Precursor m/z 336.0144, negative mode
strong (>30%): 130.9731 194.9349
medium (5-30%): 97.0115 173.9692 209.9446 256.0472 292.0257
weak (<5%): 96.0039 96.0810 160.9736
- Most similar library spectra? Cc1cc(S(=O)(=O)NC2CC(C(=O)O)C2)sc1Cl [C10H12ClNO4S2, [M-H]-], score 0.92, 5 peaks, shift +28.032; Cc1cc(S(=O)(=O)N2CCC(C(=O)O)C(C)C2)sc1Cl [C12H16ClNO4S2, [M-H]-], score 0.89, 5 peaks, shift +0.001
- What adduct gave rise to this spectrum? [M-H]-
- Formulas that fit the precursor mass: C12H16ClNO4S2 (+2.2 ppm), C12H4N9O2P (-2.6 ppm), C8H16ClNO9S (-5.2 ppm), C9H11F4NO6S (-7.8 ppm); 101 CHNOPSFCl formulas within 10 ppm
- What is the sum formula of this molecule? C12H16ClNO4S2
- Which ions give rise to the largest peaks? 292.0257 C11H15ClNO2S2-; 256.0472 C11H14NO2S2-; 209.9446 C5H5ClNO2S2-; 194.9349 C5H4ClO2S2-; 173.9692 C5H4NO2S2-; 160.9736 C5H5O2S2-; 130.9731 C5H4ClS-; 97.0115 C5H5S-
- Which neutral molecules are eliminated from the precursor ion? CO2 (carbon dioxide) to 292.0257
- Give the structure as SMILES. CCC1C(C(=O)O)CCN1S(=O)(=O)c1cc(C)c(Cl)s1
- Which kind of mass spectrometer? Bruker timsTOF Pro 2
- Collision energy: 40 eV
- Collision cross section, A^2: 176.3
